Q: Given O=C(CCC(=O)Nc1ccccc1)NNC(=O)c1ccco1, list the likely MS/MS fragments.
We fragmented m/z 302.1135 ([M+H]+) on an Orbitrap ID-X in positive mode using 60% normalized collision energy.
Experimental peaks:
{"ions": [[55.0176, 24], [92.0491, 20], [94.0648, 18], [95.0124, 100], [95.0488, 9], [105.0444, 4], [106.0649, 4], [120.0441, 54], [120.0805, 10], [130.0649, 7], [148.0755, 34], [176.0707, 22]]}
